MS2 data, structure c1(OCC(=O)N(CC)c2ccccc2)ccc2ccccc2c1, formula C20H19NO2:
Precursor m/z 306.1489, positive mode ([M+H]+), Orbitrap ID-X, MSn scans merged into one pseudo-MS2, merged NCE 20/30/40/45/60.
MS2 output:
	106.065 47 (C7H8N+)
	130.065 36 (C9H8N+)
	131.073 47 (C9H9N+)
	134.096 100 (C9H12N+)
	157.065 34 (C11H9O+)
	159.068 67 (C10H9NO+)
	162.091 58 (C10H12NO+)
	306.149 39 (C20H20NO2+)
